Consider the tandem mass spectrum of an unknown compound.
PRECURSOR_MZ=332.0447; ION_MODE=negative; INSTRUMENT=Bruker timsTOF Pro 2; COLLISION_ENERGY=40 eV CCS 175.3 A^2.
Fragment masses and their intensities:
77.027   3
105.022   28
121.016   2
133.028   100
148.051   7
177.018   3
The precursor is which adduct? [M-H]-. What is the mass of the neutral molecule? 333.0516. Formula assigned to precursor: C15H11ClN3O4-. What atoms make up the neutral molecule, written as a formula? C15H12ClN3O4. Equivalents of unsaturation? 11. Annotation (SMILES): c1c(OC)ccc(Cl)c1COC(=O)c1ccc2n[nH]c(=O)n2c1.
